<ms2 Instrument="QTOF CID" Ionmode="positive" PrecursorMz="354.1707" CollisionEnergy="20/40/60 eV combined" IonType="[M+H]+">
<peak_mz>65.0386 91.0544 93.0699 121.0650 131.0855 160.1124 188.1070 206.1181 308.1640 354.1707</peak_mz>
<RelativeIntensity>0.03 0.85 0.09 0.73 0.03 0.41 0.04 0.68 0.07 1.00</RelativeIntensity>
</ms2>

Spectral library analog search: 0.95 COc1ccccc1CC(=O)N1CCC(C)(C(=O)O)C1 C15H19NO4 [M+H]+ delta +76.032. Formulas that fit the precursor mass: C18H24FNO5 (-1.2 ppm), C21H23NO4 (+2.0 ppm), C9H23F4N7OS (+3.8 ppm); 49 CHNOPSFCl formulas within 10 ppm. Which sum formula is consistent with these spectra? C21H23NO4. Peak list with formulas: 206.1181 C12H16NO2+, 121.0650 C8H9O+, 91.0544 C7H7+. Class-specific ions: 91.0544 = benzyl/tropylium. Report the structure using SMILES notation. COc1ccccc1CC(=O)N1CCC(C(=O)O)(c2ccccc2)CC1.
